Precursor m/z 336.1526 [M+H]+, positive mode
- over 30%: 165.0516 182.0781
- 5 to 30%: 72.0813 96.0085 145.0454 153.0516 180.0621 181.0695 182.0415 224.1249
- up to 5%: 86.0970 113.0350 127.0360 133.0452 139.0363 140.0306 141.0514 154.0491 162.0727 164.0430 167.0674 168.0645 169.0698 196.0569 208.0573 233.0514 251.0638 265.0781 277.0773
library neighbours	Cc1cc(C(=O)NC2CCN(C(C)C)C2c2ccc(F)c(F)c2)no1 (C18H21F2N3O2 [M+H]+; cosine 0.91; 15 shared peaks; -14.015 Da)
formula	C17H19F2N3O2
smiles	CC(C)N1CCC(NC(=O)c2ccon2)C1c1ccc(F)c(F)c1
name	N-[2-(3,4-difluorophenyl)-1-(propan-2-yl)pyrrolidin-3-yl]-1,2-oxazole-3-carboxamide
instrument	Bruker timsTOF Pro 2
collision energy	40 eV
ccs	177.7
